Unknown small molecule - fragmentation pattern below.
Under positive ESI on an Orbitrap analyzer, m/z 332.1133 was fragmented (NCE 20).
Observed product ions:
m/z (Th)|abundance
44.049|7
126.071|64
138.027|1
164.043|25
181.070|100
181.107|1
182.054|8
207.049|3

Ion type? [M+H]+
Molecular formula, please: C13H13F4N5O
Structure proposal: Cc1cccc(NC(=O)NC(C)c2nc(C(F)(F)F)n[nH]2)c1F
